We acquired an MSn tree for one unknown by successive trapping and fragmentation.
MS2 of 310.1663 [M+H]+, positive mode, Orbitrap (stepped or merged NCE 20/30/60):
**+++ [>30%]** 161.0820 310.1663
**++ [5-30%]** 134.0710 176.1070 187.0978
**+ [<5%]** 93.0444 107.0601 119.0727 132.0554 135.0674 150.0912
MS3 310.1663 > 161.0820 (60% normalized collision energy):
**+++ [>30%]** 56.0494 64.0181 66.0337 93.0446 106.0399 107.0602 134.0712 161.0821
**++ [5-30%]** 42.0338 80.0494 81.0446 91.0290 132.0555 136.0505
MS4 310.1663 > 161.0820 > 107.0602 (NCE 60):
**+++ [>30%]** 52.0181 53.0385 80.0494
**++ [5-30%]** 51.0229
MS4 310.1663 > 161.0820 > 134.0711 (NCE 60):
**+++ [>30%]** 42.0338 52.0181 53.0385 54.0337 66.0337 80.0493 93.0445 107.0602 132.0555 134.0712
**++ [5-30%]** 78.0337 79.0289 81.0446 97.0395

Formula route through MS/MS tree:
C17H20N5O+ -(C9H11NO)-> C8H9N4+ -(C2H2N2)-> C6H7N2+
C17H20N5O+ -(C9H11NO)-> C8H9N4+ -(CHN)-> C7H8N3+
Assigned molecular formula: C17H19N5O
Q: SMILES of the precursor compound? COc1cccc(N2CCN(c3nccn4nccc34)CC2)c1
